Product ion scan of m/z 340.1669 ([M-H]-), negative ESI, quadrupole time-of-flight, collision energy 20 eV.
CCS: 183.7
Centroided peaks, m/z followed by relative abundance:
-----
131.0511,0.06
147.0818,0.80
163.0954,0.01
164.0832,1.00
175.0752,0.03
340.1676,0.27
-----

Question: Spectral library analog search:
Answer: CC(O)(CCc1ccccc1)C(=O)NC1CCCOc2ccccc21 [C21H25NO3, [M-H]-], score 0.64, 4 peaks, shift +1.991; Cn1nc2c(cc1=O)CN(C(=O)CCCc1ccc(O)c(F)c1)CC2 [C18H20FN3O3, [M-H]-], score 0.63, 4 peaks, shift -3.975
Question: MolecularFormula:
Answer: C19H23N3O3
Question: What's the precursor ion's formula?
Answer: C19H22N3O3-
Question: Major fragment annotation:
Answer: 164.0832 C8H10N3O-; 147.0818 C10H11O-; 131.0511 C9H7O-
Question: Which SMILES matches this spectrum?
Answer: Cn1nc2c(cc1=O)CN(C(=O)C(C)(O)CCc1ccccc1)CC2
